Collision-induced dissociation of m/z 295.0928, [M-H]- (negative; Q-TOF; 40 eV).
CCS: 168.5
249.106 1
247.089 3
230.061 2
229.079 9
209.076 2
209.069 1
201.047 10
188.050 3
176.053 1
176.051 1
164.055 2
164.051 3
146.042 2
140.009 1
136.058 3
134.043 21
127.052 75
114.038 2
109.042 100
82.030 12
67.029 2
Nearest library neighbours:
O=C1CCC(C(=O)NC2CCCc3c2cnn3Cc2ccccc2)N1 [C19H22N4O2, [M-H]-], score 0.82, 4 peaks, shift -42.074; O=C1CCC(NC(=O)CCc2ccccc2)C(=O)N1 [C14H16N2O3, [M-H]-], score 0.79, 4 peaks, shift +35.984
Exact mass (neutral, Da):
296.0995
From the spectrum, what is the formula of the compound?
C14H17FN2O2S
Main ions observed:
134.043 C8H5FN-, 127.052 C5H7N2O2-, 82.030 C4H4NO-
Seeing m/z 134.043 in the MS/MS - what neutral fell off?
C6H11NO2S
Give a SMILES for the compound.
CSCc1cc(F)ccc1CNC(=O)C1CCC(=O)N1
Compound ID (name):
(2R)-N-({4-fluoro-2-[(methylsulfanyl)methyl]phenyl}methyl)-5-oxopyrrolidine-2-carboxamide
